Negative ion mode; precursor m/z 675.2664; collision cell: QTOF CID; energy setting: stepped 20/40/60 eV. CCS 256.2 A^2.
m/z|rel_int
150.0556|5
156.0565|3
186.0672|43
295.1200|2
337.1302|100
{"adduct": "[2M-H]-", "formula": "C18H18N4O3", "fragments": "337.1302 C18H17N4O3-; 186.0672 C10H8N3O-; 150.0556 C8H8NO2-", "rdbe": "12", "smiles": "CC(=O)Nc1cccc(OCCNC(=O)c2ccc3[nH]cnc3c2)c1"}
